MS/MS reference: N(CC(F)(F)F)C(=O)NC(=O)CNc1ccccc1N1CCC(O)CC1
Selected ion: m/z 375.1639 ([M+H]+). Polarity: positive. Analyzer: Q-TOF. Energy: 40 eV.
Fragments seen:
119.0606:120[C7H7N2+] 133.0764:719[C8H9N2+] 146.0845:211 161.1078:418[C10H13N2+] 173.1082:627 187.1237:999 192.1264:153 204.0776:129 205.1342:386 216.0777:357 258.1241:597[C14H16N3O2+] 276.1346:837[C14H18N3O3+]
